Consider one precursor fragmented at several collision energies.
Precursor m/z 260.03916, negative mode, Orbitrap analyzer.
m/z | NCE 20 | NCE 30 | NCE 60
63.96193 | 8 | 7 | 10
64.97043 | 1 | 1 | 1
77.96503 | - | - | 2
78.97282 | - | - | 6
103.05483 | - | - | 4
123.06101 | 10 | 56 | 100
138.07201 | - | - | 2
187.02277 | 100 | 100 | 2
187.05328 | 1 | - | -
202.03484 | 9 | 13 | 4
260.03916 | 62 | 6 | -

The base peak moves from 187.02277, C8H8FO2S-, at the lowest energy to 123.06101, C8H8F-, at the highest.
Which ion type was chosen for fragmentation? [M-H]-
What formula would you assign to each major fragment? 202.03484 C8H9FNO2S-; 187.02277 C8H8FO2S-; 123.06101 C8H8F-; 63.96193 O2S-
Top-ranked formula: C10H12FNO4S
Elucidated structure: O=S(=O)(NCC(=O)O)c1c(C)cc(F)cc1C
